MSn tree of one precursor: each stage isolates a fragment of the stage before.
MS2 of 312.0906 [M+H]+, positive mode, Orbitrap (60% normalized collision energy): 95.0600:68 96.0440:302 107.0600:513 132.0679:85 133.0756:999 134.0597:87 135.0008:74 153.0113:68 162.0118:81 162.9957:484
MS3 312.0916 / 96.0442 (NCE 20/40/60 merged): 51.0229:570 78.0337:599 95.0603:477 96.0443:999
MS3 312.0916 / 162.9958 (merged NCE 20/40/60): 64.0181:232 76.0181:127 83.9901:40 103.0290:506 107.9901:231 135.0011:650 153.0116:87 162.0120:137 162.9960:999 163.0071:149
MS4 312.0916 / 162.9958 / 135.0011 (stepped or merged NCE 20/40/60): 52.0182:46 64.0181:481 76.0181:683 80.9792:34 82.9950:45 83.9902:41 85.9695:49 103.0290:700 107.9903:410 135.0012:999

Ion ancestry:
C15H14N5OS+, minus C8H11N3 gives C7H3N2OS+, minus CO gives C6H3N2S+
FORMULA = C15H13N5OS
SMILES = C1(NC(=O)c2ccc3nsnc3c2)CN(c2ccccn2)C1
